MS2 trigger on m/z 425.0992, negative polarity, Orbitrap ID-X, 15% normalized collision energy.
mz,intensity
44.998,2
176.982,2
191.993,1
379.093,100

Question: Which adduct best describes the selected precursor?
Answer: [M+HCOO]-
Question: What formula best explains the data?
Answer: C18H18F2N2O3S
Question: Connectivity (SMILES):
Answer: O=C(Nc1ccccc1)C1CCN(S(=O)(=O)c2cccc(F)c2F)CC1
